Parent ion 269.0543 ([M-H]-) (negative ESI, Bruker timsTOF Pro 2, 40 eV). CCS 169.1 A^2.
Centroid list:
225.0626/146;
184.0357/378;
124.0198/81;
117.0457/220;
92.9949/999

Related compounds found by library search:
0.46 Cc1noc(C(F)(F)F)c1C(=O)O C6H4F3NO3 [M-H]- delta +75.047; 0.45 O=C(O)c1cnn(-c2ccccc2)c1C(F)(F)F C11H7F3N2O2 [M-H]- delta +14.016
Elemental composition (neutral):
C12H9F3N2O2
Fragment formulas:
225.0626 C11H8F3N2-
Give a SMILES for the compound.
Cc1nn(-c2ccccc2)c(C(F)(F)F)c1C(=O)O
What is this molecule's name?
3-methyl-1-phenyl-5-(trifluoromethyl)-1H-pyrazole-4-carboxylic acid
